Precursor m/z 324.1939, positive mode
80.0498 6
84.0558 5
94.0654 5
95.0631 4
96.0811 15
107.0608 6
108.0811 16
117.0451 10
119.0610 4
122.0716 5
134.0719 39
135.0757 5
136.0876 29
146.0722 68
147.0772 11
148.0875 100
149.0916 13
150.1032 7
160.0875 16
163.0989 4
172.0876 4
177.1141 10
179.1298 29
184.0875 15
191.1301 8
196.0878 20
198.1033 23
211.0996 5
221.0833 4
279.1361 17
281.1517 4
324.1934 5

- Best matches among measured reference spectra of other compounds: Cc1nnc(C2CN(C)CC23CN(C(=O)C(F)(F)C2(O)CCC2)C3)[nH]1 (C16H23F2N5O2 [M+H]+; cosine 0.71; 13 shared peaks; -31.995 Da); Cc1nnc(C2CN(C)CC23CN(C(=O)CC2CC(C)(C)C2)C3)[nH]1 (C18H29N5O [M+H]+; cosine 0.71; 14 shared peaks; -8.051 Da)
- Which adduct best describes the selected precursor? [M+H]+
- Which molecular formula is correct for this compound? C17H21N7
- Molecular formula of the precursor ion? C17H22N7+
- Fragment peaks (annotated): 148.0875 C8H10N3+; 146.0722 C8H8N3+; 134.0719 C7H8N3+
- Structure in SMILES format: Cc1nc(C2CN(C)CC23CN(c2ccc(C#N)c(C)n2)C3)n[nH]1
- MS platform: Bruker timsTOF Pro 2
- Energy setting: 40 eV
- CCS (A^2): 189.8
